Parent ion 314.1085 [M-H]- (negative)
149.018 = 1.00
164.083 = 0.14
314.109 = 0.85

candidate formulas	C15H17N5OS (+1.3 ppm), C11H25NO5S2 (-5.2 ppm), C15H14FN5O2 (+8.3 ppm); 42 CHNOPSFCl formulas within 10 ppm
formula	C15H17N5OS
fragments	164.083 C8H10N3O-, 149.018 C7H5N2S-
groups	amide; thiophene; pyrazole
smiles	Cc1n[nH]c(C)c1CCNC(=O)c1ccc(-c2cc[nH]n2)s1
name	N-[2-(3,5-dimethyl-1H-pyrazol-4-yl)ethyl]-5-(1H-pyrazol-3-yl)thiophene-2-carboxamide
instrument	Bruker timsTOF Pro 2
collision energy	20 eV
ccs	178.3
